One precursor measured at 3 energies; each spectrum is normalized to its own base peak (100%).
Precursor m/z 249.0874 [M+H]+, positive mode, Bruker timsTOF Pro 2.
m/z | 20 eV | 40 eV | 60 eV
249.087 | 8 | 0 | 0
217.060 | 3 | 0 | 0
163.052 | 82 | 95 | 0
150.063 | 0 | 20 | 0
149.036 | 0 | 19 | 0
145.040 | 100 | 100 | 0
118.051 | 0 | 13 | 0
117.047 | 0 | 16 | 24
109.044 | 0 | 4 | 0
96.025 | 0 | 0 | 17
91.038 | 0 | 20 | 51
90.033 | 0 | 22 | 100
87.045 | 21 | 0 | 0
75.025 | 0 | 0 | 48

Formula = C12H12N2O4
Smiles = COCCc1nc(-c2ccc(C(=O)O)cc2)no1
Name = 4-[5-(2-methoxyethyl)-1,2,4-oxadiazol-3-yl]benzoic acid
